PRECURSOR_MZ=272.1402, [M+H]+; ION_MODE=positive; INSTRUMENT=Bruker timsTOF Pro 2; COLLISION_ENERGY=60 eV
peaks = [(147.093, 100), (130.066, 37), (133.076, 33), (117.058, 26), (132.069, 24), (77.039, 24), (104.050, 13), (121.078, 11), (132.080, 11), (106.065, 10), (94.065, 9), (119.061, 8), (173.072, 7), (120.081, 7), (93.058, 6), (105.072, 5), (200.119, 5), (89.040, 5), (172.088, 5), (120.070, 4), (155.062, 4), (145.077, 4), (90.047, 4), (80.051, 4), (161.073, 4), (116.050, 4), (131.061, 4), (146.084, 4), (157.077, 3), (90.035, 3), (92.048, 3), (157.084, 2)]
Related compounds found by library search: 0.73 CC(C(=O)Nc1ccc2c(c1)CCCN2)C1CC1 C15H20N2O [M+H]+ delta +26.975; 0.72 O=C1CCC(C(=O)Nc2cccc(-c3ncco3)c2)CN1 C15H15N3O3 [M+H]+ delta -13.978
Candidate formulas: C13H22NO3P (-3.0 ppm), C15H17N3O2 (+3.1 ppm), C12H21ClF3N (+5.4 ppm), C7H22ClN7S (-6.2 ppm); 18 CHNOPSFCl formulas within 10 ppm
What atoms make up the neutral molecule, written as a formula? C15H17N3O2
Chemical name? 2-(5-methyl-1,2-oxazol-3-yl)-N-(1,2,3,4-tetrahydroquinolin-6-yl)acetamide
Assigned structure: Cc1cc(CC(=O)Nc2ccc3c(c2)CCCN3)no1
